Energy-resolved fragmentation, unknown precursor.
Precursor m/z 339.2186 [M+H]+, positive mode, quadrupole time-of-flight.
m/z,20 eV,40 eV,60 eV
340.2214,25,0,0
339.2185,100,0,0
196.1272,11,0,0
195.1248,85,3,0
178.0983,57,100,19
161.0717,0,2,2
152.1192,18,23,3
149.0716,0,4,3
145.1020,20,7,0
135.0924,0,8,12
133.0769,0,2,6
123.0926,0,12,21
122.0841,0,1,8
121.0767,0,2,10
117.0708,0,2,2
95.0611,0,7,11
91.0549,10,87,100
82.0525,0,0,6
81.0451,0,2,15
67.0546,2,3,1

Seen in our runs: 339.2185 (C20H27N4O+) tops the low-energy scan, 91.0549 (C7H7+) tops the high-energy scan.
What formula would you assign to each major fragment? 195.1248 C9H15N4O+; 178.0983 C9H12N3O+; 152.1192 C8H14N3+; 145.1020 C11H13+; 135.0924 C8H11N2+; 123.0926 C7H11N2+; 121.0767 C7H9N2+; 95.0611 C5H7N2+. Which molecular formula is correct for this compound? C20H26N4O. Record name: N-[cyclobutyl(phenyl)methyl]-3-(1H-imidazol-2-yl)piperidine-1-carboxamide. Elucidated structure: O=C(NC(c1ccccc1)C1CCC1)N1CCCC(c2ncc[nH]2)C1.
